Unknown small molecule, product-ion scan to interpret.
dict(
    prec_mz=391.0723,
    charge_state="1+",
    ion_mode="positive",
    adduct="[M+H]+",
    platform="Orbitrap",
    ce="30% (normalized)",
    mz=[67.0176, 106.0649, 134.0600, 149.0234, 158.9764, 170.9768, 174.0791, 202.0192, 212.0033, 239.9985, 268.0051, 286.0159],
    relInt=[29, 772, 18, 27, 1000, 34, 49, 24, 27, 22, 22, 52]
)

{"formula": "C18H16Cl2N4O2", "smiles": "Cc1c(C(=O)Nc2ccc(CO)cc2)nnn1Cc1ccc(Cl)c(Cl)c1", "name": "SCD inhibitor 1"}
